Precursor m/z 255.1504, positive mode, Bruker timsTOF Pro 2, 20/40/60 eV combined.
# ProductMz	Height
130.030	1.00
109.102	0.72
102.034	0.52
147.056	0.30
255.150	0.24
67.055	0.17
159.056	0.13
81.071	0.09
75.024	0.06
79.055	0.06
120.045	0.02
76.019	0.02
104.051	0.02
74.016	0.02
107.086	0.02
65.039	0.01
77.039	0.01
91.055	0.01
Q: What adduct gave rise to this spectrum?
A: [M+H-H2O]+
Q: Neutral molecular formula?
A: C16H20N2O2
Q: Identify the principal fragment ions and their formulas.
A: 130.030 C8H4NO+, 109.102 C8H13+, 102.034 C7H4N+
Q: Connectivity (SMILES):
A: N#Cc1cccc(C(=O)NCC2(O)CCCCCC2)c1
Q: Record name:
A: 3-cyano-N-[(1-hydroxycycloheptyl)methyl]benzamide
